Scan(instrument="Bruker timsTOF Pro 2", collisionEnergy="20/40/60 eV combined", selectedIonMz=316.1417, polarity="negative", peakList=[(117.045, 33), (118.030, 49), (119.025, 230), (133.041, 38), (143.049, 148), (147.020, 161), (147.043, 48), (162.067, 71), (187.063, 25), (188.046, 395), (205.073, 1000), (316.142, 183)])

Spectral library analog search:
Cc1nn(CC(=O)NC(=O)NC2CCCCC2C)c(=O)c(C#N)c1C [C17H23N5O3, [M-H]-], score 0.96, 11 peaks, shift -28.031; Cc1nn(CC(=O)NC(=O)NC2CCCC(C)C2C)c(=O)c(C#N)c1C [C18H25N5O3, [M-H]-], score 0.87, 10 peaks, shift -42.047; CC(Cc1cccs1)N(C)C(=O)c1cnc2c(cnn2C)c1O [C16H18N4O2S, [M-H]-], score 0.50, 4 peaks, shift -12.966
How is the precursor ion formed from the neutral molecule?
[M-H]-
Deduce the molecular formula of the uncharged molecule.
C15H19N5O3
What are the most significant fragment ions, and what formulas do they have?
205.073 C9H9N4O2-, 188.046 C9H6N3O2-, 162.067 C8H8N3O-, 119.025 C6H3N2O-, 118.030 C7H4NO-
Identify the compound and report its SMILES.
Cc1nn(CC(=O)NC(=O)NC2CCCC2)c(=O)c(C#N)c1C
